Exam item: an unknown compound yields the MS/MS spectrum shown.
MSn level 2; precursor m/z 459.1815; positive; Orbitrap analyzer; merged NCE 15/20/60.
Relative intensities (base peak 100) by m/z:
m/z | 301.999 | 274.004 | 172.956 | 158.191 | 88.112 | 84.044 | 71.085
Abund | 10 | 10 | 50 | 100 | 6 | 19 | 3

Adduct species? [M+H]+
What's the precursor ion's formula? C22H33Cl2N2O4+
The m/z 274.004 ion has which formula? C11H10Cl2NO3+
Single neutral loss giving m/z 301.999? C10H23N
Molecular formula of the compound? C22H32Cl2N2O4
How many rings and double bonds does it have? 7
Class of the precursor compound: Carboxylic acids and derivatives / Amino acids, peptides, and analogues
Name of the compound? Lorglumide
Proposed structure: c1(Cl)ccc(C(=O)NC(CCC(=O)O)C(=O)N(CCCCC)CCCCC)cc1Cl
